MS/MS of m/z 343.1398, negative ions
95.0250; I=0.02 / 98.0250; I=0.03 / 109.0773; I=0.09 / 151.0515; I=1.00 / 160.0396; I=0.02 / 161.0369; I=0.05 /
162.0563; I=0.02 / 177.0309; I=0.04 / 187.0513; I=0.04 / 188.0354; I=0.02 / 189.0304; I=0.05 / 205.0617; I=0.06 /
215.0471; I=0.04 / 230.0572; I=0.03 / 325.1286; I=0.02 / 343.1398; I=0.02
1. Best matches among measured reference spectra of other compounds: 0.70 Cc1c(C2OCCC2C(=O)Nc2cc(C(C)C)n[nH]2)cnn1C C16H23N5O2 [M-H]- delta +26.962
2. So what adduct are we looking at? [M-H]-
3. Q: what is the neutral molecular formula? C17H20N4O4
4. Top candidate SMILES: c1(NC(=O)CCc2nc(C3CCCC3)no2)cc([N+](=O)[O-])ccc1C
5. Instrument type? Bruker timsTOF Pro 2
6. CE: 40 eV
7. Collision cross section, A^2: 191.0
